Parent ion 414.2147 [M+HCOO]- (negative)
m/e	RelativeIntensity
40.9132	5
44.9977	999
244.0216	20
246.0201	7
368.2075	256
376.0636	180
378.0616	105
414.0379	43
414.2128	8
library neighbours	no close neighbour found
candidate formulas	C20H27N5O2 (+0.1 ppm), C11H29FN9O2P (-0.2 ppm), C15H27F4N5O (+3.6 ppm); 17 CHNOPSFCl formulas within 5 ppm
formula	C20H27N5O2
class	Quinolines and derivatives / Quinolones and derivatives
smiles	O=C1CCc2cc(OCCCCc3nnnn3C3CCCCC3)ccc2N1
name	cilostazol
instrument	Orbitrap ID-X
collision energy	15% (normalized)
